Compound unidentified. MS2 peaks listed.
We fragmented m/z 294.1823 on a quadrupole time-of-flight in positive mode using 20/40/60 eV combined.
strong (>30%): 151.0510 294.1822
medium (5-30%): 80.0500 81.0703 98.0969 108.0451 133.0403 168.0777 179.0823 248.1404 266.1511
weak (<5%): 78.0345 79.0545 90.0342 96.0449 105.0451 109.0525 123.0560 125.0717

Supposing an [M+H]+ ion, M works out to 294.1823 - 1.0073 = 293.1750 Da.
14 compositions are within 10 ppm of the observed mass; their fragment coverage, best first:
C15H23N3O3 +3.7 ppm, 100%
C8H23N9OS +1.4 ppm, 80%
C10H24ClN7O +6.6 ppm, 67%
C8H20FN9O2 +9.0 ppm, 42%
C15H23N3O3 was retained as the molecular formula: +3.7 ppm, RDBE 6, best fragment agreement.
Product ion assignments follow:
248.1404 C13H18N3O2+, loss of ethanol (C2H6O)
179.0823 C9H11N2O2+, loss of C6H13NO
168.0777 C7H10N3O2+, loss of C8H14O
151.0510 C7H7N2O2+, loss of C8H17NO
133.0403 C7H5N2O+, loss of C8H19NO2
108.0451 C6H6NO+, loss of C9H18N2O2
98.0969 C6H12N+, loss of C9H12N2O3
81.0703 C6H9+, loss of C9H15N3O3
80.0500 C5H6N+, loss of C10H18N2O3
Bond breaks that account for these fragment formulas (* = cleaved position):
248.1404 *c1cc(CNC(=O)NC2CCC(O)CC2)ccn1
179.0823 *C(=O)NCc1ccnc(OCC)c1
168.0777 *NC(=O)NCc1ccnc(O*)c1
151.0510 *Oc1cc(CNC(*)=O)ccn1
Pretty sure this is CCOc1cc(CNC(=O)NC2CCC(O)CC2)ccn1 - formula checks out as C15H23N3O3.
